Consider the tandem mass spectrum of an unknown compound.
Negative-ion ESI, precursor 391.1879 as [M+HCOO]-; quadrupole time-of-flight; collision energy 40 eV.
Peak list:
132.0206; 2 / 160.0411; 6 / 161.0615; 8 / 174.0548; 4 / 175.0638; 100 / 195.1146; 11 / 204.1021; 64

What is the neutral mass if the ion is [M+HCOO]-? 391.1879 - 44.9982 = 346.1897 Da.
How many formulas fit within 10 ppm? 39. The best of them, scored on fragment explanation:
C19H26N2O4 +1.3 ppm, 100%
C20H22N6 -2.6 ppm, 100%
C19H27ClN4 -7.9 ppm, 100%
C15H22N8O2 +9.0 ppm, 100%
Candidates C19H26N2O4 and C20H22N6 share identical fragment coverage; final call C19H26N2O4 (+1.3 ppm, RDBE 8).
MS2 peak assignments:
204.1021 C12H14NO2-, loss of C8H13NO4
175.0638 C10H9NO2-, loss of C10H18NO4
174.0548 C10H8NO2-, loss of C10H19NO4
161.0615 C10H9O2-, loss of C10H18N2O4
Each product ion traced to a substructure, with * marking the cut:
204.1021 *NC(C)c1cc2cccc(OCC)c2o1
175.0638 *NC(C)c1cc2cccc(O*)c2o1
174.0548 *NC(C)c1cc2cccc(O*)c2o1
161.0615 *c1cc2cccc(OCC)c2o1
Structure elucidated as CCOc1cccc2cc(C(C)NC(=O)NC3CCOC(C)C3)oc12; its formula is C19H26N2O4.
